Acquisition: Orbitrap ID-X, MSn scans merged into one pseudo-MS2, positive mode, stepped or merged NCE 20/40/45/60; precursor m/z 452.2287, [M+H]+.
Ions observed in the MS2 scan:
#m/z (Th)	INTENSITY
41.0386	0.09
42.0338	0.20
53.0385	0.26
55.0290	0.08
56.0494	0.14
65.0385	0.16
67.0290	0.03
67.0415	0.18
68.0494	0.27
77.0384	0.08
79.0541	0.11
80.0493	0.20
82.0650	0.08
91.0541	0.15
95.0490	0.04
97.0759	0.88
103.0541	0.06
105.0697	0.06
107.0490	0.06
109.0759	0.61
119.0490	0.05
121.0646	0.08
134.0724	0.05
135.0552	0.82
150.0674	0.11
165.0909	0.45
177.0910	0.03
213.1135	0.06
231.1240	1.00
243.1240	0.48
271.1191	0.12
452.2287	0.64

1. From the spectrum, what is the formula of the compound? C24H29N5O4
2. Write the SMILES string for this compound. COc1ccc(CCNC(=O)Cn2c(-n3nc(C)cc3C)nc3c(c2=O)CCC3)cc1OC
